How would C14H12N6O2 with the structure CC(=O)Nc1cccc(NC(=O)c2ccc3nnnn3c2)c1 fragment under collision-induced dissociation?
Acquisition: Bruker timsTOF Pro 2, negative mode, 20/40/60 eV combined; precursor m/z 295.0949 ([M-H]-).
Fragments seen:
(91.031,61)
(107.062,5) <C6H7N2->
(133.040,28) <C7H5N2O->
(175.051,100) <C9H7N2O2->
(224.083,3)
(225.077,4)
(267.089,47)
(295.096,26) <C14H11N6O2->
CCS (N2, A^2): 170.2
